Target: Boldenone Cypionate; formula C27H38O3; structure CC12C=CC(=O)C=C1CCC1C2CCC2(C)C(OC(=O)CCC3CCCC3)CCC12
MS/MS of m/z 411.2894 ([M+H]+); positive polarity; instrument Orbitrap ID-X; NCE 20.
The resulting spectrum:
{"peaks": [[55.054, 22], [79.054, 182], [81.069, 28], [97.101, 36], [107.085, 819], [121.064, 305], [125.096, 318], [135.080, 26], [135.116, 1000], [147.080, 62], [147.117, 49], [149.132, 119], [159.080, 22], [161.132, 53], [173.096, 95], [187.111, 43], [269.190, 396], [287.201, 75], [411.290, 56]]}
